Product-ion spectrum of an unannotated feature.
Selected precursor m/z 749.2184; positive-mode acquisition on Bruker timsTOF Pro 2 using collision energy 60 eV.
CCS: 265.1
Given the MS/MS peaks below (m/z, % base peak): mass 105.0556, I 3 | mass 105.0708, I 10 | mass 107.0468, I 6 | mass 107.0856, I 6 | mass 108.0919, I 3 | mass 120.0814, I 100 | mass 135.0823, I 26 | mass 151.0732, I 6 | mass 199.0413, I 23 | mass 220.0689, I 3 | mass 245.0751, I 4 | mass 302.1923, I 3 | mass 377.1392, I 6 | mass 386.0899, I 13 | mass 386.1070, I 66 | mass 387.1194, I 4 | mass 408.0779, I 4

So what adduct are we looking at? [2M+Na]+. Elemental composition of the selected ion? C36H42N2NaO10S2+. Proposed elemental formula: C18H21NO5S. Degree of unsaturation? 9. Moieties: carboxylic acid; methoxy; sulfonamide; benzene ring. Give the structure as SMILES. COc1ccc(S(=O)(=O)NC(Cc2ccccc2)C(=O)O)c(C)c1C.
